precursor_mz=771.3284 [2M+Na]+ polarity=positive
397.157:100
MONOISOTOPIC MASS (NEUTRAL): 374.1678
Molecular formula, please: C15H21F3N6O2
Molecular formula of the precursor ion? C30H42F6N12NaO4+
Which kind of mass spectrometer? Bruker timsTOF Pro 2
CE: 60 eV
CCS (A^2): 244.0
